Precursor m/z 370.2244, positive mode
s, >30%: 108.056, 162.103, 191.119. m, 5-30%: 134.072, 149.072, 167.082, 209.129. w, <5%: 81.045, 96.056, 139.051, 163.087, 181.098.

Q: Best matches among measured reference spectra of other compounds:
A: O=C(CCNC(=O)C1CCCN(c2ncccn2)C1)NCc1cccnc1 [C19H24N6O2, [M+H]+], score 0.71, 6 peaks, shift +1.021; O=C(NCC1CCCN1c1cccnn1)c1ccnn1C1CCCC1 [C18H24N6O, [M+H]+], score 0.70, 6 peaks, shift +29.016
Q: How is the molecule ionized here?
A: [M+H]+
Q: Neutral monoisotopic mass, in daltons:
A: 369.2165
Q: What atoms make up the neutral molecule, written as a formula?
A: C20H27N5O2
Q: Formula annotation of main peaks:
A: 209.129 C11H17N2O2+; 191.119 C11H15N2O+; 167.082 C8H11N2O2+; 162.103 C9H12N3+; 149.072 C8H9N2O+; 134.072 C7H8N3+; 108.056 C5H6N3+
Q: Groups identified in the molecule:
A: ester; pyridine; piperidine
Q: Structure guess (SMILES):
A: CCCN(CC)c1ccc(C(=O)OC2CCN(c3cccnn3)CC2)cn1
Q: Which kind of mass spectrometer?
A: Bruker timsTOF Pro 2
Q: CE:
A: 40 eV
Q: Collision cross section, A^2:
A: 189.2
